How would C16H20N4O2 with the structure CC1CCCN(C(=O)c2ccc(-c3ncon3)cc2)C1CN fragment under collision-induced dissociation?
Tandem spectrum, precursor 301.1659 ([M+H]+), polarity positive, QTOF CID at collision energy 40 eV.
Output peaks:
**30-100%** 102.0344 [C7H4N+] / 130.0295 [C8H4NO+]
**5-30%** 241.1347
**0-5%** 95.0860 [C7H11+] / 120.0452 [C7H6NO+]
Ion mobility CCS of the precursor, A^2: 175.9
